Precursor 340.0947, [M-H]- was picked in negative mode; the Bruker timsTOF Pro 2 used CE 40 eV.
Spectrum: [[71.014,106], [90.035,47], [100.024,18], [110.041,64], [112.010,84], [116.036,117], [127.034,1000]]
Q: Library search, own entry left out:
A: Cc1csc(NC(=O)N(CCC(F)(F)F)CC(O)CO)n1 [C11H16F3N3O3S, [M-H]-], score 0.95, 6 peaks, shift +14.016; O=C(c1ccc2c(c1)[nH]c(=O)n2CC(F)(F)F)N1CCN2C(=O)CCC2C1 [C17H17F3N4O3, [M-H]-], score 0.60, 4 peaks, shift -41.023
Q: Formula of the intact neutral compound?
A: C12H18F3N3O3S
Q: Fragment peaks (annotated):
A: 127.034 C5H7N2S-, 116.036 C4H6NO3-, 112.010 C4H4N2S-, 71.014 C3H3O2-
Q: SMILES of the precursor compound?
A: Cc1nc(NC(=O)N(CCC(F)(F)F)CC(O)CO)sc1C
